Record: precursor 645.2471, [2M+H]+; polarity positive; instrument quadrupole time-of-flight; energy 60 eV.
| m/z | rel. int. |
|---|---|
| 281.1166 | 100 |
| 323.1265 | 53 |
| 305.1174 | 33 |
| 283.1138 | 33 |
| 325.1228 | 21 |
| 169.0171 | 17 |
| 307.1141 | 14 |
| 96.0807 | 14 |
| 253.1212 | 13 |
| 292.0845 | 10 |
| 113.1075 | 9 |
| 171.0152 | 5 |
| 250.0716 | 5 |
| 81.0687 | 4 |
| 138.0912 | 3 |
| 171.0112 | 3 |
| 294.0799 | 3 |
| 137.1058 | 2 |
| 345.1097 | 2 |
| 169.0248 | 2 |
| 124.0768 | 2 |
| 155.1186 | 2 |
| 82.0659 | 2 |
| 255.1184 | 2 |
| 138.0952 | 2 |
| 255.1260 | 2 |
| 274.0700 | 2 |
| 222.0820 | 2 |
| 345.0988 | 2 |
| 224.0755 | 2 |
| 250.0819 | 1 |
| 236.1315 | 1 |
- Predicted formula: C15H19ClN4O2
- Present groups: amide; lactam; pyrrolidine; pyrazole; aryl chloride
- Annotation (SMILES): CN1CC2CCC(CC1=O)N2C(=O)c1[nH]nc(C2CC2)c1Cl
